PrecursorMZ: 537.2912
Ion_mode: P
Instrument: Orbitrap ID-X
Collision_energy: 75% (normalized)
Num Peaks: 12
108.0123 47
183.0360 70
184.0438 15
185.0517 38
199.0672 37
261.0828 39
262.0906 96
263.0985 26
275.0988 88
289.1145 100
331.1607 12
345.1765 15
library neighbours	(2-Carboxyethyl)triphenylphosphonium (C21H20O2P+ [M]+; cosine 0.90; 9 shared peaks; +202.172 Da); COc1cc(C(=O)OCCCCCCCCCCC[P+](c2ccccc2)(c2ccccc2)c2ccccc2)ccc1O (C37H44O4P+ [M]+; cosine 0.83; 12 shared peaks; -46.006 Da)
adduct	[M]+
formula	C36H42O2P+
smiles	CC1=C(C)C(=O)C(CCCCCCCCCC[P+](c2ccccc2)(c2ccccc2)c2ccccc2)=CC1=O
name	SKQ-1 ion
